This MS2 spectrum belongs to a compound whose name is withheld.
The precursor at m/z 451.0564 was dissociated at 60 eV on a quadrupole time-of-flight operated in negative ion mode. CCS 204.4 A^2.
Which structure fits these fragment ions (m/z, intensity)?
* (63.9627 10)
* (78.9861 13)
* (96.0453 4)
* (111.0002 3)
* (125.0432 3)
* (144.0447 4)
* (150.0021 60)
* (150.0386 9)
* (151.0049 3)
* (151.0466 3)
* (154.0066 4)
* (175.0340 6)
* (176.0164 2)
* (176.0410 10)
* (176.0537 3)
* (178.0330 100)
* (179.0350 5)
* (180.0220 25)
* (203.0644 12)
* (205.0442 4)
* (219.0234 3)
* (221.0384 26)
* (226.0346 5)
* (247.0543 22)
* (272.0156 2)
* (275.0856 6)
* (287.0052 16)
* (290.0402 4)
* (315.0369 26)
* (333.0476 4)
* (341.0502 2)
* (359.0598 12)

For [M-H]- the neutral molecule weighs 451.0564 + 1.0073 = 452.0637.
Taking C20H21ClN2O4S2 from the 411 candidates at 10 ppm (+1.2 ppm error, RDBE 11).
So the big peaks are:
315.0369 C16H12ClN2OS-, loss of C4H8O3S
287.0052 C14H8ClN2OS-, loss of C6H12O3S
247.0543 C12H11N2O2S-, loss of C8H9ClO2S
221.0384 C10H9N2O2S-, loss of C10H11ClO2S
203.0644 C11H11N2S-, loss of C9H9ClO4S
178.0330 C9H8NOS-, loss of C11H12ClNO3S
78.9861 CH3O2S-, loss of C19H17ClN2O2S
Result: 2-(2-chlorobenzamido)-N-(1,1-dioxo-1lambda6-thiolan-3-yl)-4,5,6,7-tetrahydro-1-benzothiophene-3-carboxamide | C20H21ClN2O4S2 | O=C(Nc1sc2c(c1C(=O)NC1CCS(=O)(=O)C1)CCCC2)c1ccccc1Cl
